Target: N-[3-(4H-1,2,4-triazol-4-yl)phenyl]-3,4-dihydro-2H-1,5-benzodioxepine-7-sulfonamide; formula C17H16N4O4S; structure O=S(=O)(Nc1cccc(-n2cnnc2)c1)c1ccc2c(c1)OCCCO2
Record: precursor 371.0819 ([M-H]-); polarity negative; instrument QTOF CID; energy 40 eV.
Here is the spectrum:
Masse 93.0348 Int. 10 C6H5O-, Masse 132.0567 Int. 14, Masse 158.0596 Int. 61, Masse 159.0673 Int. 100 C8H7N4-
Masse 183.0671 Int. 24, Masse 195.0690 Int. 12, Masse 250.0928 Int. 9, Masse 263.0943 Int. 7
Masse 266.0808 Int. 7, Masse 327.0570 Int. 8 C15H11N4O3S-, Masse 341.0735 Int. 50 C16H13N4O3S-, Masse 371.0843 Int. 82 C17H15N4O4S-
Ion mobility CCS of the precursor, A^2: 187.3
